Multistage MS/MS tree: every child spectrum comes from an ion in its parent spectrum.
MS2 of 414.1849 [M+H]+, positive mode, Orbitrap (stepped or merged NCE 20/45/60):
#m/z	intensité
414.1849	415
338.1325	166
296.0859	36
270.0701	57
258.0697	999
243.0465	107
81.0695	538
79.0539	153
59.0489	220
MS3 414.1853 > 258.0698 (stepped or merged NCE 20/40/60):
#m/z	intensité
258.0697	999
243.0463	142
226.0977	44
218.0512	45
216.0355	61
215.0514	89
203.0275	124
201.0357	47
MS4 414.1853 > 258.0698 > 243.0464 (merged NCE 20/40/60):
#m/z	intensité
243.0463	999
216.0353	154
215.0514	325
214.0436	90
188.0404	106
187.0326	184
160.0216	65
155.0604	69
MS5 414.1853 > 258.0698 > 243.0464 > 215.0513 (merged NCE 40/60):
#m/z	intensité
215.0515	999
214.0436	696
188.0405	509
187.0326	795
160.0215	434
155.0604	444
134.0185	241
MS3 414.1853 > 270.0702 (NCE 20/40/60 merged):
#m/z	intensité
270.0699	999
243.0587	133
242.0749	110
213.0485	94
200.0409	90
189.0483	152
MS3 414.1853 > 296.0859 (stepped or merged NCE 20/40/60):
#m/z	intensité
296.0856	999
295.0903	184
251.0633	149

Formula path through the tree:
C22H28N3O3S+ -(C9H16O2)-> C13H12N3OS+ -(CH3)-> C12H9N3OS+ -(CO)-> C11H9N3S+
C22H28N3O3S+ -(C8H16O2)-> C14H12N3OS+
C22H28N3O3S+ -(C6H14O2)-> C16H14N3OS+
1. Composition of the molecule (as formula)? C22H27N3O3S
2. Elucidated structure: COCCOC1CCC(Nc2cc(=O)n(C)c3ccc(-c4cncs4)cc23)CC1
3. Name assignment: CD38 inhibitor 1
